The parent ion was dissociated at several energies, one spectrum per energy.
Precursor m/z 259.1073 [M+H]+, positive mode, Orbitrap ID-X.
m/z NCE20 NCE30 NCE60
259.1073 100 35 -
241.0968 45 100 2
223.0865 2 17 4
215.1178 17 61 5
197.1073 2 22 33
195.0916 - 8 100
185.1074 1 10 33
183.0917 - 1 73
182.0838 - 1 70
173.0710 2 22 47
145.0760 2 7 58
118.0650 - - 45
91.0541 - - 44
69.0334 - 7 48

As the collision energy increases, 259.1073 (C14H15N2O3+) gives way to 195.0916 (C13H11N2+) as the dominant ion.
Question: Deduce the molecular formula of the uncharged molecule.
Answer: C14H14N2O3
Question: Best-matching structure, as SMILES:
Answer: O=C(O)C1CCOC1c1nccn1-c1ccccc1
